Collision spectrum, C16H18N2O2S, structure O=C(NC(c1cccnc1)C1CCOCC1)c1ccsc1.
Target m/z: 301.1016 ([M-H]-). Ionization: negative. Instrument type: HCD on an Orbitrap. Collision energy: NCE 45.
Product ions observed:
major, > 30 %: 82.9954 [C4H3S-],110.0605 [C6H8NO-],216.0351 [C11H8N2OS-]. moderate, 5–30 %: 41.9980 [CNO-],132.0322 [C7H4N2O-],301.1000 [C16H17N2O2S-].
